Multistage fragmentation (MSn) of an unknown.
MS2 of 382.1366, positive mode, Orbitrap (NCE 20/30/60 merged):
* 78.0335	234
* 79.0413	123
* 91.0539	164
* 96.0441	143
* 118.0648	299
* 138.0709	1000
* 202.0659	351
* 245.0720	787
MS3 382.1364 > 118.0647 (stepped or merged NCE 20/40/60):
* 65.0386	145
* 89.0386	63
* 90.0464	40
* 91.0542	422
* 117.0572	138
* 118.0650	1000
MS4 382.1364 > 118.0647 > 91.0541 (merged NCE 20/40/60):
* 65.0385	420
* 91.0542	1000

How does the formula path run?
C21H18F2N3O2+ -(C13H10F2N2O2)-> C8H8N+ -(CHN)-> C7H7+
{"adduct": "[M+H-H2O]+", "formula": "C21H19F2N3O3", "smiles": "O=C(NCc1ccc(Oc2cccnc2)c(F)c1)NCC(O)c1ccc(F)cc1"}
